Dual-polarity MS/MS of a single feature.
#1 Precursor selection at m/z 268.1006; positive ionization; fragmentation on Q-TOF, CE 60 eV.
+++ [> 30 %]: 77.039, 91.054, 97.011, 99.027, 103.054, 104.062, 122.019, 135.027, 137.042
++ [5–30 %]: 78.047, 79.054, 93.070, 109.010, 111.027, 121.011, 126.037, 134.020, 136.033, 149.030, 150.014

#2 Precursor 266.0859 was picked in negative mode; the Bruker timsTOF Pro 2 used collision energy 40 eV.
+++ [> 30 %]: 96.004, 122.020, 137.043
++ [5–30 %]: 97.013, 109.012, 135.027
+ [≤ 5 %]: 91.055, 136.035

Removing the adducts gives 267.0933 from 268.1006 as [M+H]+; 267.0932 from 266.0859 as [M-H]-.
{"formula": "C13H17NO3S", "fragments": "from the [M+H]+ precursor, 137.042 C8H9S+, 135.027 C8H7S+, 122.019 C7H6S+, 99.027 C5H7S+, 97.011 C5H5S+", "smiles": "Cc1ccc(C2C(C(=O)O)CC(=O)N2C(C)C)s1", "name": "2-(5-methylthiophen-2-yl)-5-oxo-1-(propan-2-yl)pyrrolidine-3-carboxylic acid"}
